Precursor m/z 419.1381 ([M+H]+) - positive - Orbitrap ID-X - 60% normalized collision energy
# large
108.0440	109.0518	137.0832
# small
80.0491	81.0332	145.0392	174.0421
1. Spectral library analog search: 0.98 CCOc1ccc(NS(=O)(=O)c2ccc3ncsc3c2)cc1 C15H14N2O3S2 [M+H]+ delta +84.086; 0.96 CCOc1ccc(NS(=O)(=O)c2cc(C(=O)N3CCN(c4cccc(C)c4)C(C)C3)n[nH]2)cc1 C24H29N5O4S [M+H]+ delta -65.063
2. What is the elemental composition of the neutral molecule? C19H22N4O5S
3. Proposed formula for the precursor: C19H23N4O5S+
4. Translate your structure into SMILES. CCOc1ccc(NS(=O)(=O)c2cc(-c3[nH]ncc3C(=O)N(C)C)oc2C)cc1
5. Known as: 5-{4-[(4-ETHOXYPHENYL)SULFAMOYL]-5-METHYLFURAN-2-YL}-N,N-DIMETHYL-1H-PYRAZOLE-4-CARBOXAMIDE
